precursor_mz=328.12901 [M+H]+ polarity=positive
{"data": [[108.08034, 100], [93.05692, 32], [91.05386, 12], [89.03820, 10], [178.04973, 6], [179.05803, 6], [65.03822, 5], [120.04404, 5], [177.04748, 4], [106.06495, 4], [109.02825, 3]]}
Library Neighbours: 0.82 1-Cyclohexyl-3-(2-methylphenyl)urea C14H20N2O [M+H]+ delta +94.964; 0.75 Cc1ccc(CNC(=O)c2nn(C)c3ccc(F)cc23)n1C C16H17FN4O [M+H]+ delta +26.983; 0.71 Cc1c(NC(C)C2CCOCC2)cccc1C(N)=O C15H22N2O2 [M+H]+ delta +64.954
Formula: C17H17N3O4
Rdbe: 11
Smiles: Cc1ccc(NC(=O)NN=Cc2ccc(OCC(=O)O)cc2)cc1
Instrument: Orbitrap ID-X
Collision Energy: 60% (normalized)
